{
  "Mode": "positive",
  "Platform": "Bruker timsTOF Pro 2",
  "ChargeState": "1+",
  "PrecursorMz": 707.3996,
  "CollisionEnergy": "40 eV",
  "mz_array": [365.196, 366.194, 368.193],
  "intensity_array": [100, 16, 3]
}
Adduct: [2M+Na]+
Formula: C19H26N4O2
Smiles: Cc1cccc(OCCNC(=O)CN2CCCC(c3ccn[nH]3)C2)c1
Name: N-[2-(3-methylphenoxy)ethyl]-2-[3-(1H-pyrazol-5-yl)piperidin-1-yl]acetamide
